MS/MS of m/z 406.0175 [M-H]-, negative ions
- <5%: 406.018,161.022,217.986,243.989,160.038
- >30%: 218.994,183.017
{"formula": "C16H8ClF6N3O", "smiles": "O=C(Nc1ccc(C(F)(F)F)cc1)c1cc(Cl)cc2[nH]c(C(F)(F)F)nc12", "instrument": "Orbitrap ID-X", "collision_energy": "NCE 60%"}
